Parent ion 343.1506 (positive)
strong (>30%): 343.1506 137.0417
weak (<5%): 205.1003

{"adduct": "[M+H]+", "formula": "C16H26N2O2S2", "fragments": "137.0417 C8H9S+", "smiles": "CCS(=O)(=O)NCC1CCN(Cc2ccccc2SC)CC1", "instrument": "Orbitrap ID-X", "collision_energy": "NCE 20"}
